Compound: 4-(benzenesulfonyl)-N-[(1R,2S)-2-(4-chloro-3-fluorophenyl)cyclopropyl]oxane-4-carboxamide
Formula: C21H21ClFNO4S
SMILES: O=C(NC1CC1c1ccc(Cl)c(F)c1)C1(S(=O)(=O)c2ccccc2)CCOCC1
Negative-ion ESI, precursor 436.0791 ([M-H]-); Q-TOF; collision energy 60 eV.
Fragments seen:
major | 141.001
moderate | 77.040, 128.990, 149.028
minor | 63.964, 92.051, 93.035, 108.986, 167.006
CCS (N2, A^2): 197.4
